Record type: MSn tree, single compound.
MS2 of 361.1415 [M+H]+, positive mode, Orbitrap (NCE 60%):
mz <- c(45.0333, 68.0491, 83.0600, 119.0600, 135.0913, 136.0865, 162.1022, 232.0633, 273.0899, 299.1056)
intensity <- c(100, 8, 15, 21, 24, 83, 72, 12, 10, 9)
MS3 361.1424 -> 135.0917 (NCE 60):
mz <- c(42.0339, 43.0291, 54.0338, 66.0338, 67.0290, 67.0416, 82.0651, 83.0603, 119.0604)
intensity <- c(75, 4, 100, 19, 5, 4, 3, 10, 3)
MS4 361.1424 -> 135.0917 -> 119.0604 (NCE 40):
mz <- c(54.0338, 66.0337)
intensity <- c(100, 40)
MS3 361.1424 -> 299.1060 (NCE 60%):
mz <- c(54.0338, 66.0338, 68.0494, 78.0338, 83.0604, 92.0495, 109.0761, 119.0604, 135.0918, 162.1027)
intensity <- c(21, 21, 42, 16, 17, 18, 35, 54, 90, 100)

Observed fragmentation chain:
C18H22ClN4O2+ -(C2H6O2)-> C16H16ClN4+
FORMULA	C18H21ClN4O2
CLASS	Pyrazoles
SMILES	Cc1cc(NCCOCCO)n2nc(-c3ccc(Cl)cc3)c(C)c2n1
NAME	2-(2-{[2-(4-chlorophenyl)-3,5-dimethylpyrazolo[1,5-a]pyrimidin-7-yl]amino}ethoxy)ethanol
